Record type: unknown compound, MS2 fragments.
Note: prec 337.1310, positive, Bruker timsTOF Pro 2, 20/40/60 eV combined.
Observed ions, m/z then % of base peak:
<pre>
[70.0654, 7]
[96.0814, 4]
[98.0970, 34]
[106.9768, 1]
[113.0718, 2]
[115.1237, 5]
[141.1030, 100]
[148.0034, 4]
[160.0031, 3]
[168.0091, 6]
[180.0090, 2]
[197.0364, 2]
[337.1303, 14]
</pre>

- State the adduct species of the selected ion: [M+H]+
- Give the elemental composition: C13H19F3N4OS
- Chemical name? 1-(1-methylpiperidin-4-yl)-3-{2-[4-(trifluoromethyl)-1,3-thiazol-2-yl]ethyl}urea
- What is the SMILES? CN1CCC(NC(=O)NCCc2nc(C(F)(F)F)cs2)CC1
